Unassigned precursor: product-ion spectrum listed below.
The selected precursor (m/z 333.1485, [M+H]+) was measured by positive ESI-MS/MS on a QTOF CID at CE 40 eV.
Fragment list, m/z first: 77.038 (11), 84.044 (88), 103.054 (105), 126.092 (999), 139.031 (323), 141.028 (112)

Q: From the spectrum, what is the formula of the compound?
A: C17H21ClN4O
Q: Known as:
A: N-[1-(4-chlorophenyl)ethyl]-N-cyclopropyl-4-(1H-1,2,4-triazol-1-yl)butanamide
Q: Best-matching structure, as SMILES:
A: CC(c1ccc(Cl)cc1)N(C(=O)CCCn1cncn1)C1CC1
